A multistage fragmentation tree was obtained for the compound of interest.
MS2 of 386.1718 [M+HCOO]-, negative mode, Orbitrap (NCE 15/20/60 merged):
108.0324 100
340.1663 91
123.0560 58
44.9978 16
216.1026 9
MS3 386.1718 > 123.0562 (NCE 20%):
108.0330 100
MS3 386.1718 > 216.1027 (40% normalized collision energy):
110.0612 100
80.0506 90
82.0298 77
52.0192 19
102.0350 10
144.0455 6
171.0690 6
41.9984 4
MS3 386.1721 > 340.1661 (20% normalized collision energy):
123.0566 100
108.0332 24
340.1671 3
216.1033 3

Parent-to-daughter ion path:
C20H24N3O5- -(C14H17NO4)-> C6H7N2O-
C20H24N3O5- -(C7H10N2O3)-> C13H14NO2-
C20H24N3O5- -(CH2O2)-> C19H22N3O3-
Formula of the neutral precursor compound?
C19H23N3O3
What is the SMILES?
COc1ccc(NC(=O)NC(CC2CCOC2)c2ccccc2)cn1
